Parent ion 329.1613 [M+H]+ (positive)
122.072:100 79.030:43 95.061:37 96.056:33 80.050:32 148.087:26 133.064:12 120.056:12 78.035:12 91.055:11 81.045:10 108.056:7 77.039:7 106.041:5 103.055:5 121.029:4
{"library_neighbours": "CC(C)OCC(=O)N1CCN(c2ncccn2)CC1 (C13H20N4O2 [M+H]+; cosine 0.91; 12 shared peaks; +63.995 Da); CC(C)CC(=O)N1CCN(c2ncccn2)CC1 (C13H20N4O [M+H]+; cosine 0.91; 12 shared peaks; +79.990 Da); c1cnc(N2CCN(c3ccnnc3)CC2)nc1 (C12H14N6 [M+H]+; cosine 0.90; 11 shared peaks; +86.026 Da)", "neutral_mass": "328.1535", "formula": "C17H20N4O3", "fragments": "122.072 C6H8N3+, 95.061 C5H7N2+, 79.030 C4H3N2+", "smiles": "C(COc1cccc(C(=O)O)c1)N1CCN(c2ncccn2)CC1", "name": "3-{2-[4-(pyrimidin-2-yl)piperazin-1-yl]ethoxy}benzoic acid", "instrument": "Bruker timsTOF Pro 2", "collision_energy": "60 eV", "ccs": "183.5"}
